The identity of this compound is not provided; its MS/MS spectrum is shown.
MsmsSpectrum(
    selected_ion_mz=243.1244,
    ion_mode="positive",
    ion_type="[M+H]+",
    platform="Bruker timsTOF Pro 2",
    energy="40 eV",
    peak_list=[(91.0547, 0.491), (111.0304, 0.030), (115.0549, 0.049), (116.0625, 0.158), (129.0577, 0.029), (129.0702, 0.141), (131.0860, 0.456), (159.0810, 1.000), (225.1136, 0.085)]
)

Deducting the [M+H]+ adduct from the precursor gives 243.1244 - 1.0073 = 242.1171 Da.
The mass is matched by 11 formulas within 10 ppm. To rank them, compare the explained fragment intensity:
C13H14N4O +1.5 ppm, 100%
C10H15FN4O2 -3.2 ppm, 89%
C11H19N2O2P -5.3 ppm, 45%
C5H16ClFN8 +0.3 ppm, 39%
C8H14F4N4 +6.9 ppm, 31%
Formula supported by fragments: C13H14N4O, +1.5 ppm, RDBE 9.
Main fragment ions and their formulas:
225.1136 C13H13N4+, loss of water (H2O)
159.0810 C11H11O+, loss of C2H4N4
131.0860 C10H11+, loss of C3H4N4O
129.0702 C10H9+, loss of C3H6N4O
116.0625 C9H8+, loss of C4H7N4O
115.0549 C9H7+, loss of C4H8N4O
111.0304 C3H3N4O+, loss of C10H12
91.0547 C7H7+, loss of C6H8N4O; benzyl/tropylium
Candidate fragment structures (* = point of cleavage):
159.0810 *C(=O)c1ccc2c(c1)CCCC2
131.0860 *c1ccc2c(c1)CCCC2
129.0702 *c1ccc2c(c1)CCCC2
111.0304 *C(=O)Nc1nnc[nH]1
The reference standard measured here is N-(4H-1,2,4-triazol-3-yl)-5,6,7,8-tetrahydronaphthalene-2-carboxamide, C13H14N4O, O=C(Nc1nnc[nH]1)c1ccc2c(c1)CCCC2.
